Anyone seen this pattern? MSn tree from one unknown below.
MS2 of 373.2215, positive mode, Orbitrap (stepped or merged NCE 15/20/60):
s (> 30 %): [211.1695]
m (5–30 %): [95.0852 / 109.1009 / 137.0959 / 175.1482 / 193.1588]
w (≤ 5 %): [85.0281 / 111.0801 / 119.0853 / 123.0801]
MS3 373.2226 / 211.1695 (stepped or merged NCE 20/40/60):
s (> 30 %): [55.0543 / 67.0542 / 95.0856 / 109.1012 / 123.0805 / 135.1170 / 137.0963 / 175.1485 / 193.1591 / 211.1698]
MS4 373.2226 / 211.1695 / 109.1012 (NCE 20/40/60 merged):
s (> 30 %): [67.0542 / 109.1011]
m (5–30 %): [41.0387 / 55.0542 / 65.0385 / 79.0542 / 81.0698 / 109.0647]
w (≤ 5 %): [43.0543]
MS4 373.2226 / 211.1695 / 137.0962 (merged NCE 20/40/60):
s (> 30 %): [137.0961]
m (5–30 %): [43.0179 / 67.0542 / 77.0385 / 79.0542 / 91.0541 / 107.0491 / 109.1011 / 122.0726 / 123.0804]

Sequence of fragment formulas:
C19H33O7+, minus C6H10O5 gives C13H23O2+, minus C5H10O2 gives C8H13+
C19H33O7+, minus C6H10O5 gives C13H23O2+, minus C4H10O gives C9H13O+
Precursor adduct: [M+H]+. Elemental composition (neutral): C19H32O7. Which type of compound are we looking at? Lipids and lipid-like molecules > Fatty Acyls > Fatty acyl glycosides. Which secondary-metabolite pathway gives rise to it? Terpenoids > Apocarotenoids > Megastigmanes. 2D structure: CC1=C(CCC(C)OC2OC(CO)C(O)C(O)C2O)C(C)(C)CCC1=O. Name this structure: Megastigm-5-en-4-one 9-glucoside. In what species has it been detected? Lamium album.
